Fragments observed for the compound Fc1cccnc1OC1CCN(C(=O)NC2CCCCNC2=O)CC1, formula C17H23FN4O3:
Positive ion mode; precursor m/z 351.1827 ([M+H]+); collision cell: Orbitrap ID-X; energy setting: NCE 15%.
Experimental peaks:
Masse 351.181 Int. 0.05
Masse 238.155 Int. 0.50
Masse 197.108 Int. 0.03
Masse 190.098 Int. 0.10
Masse 155.082 Int. 0.35
Masse 142.123 Int. 0.10
Masse 84.081 Int. 1.00
Masse 56.050 Int. 0.02
